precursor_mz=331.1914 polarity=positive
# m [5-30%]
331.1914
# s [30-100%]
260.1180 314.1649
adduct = [M+H]+
formula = C21H22N4
smiles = NC1CCN(c2cnc(-c3ccccc3)c(-c3ccccc3)n2)CC1
name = 1-(5,6-DIPHENYLPYRAZIN-2-YL)PIPERIDIN-4-AMINE
instrument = Orbitrap ID-X
collision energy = NCE 30
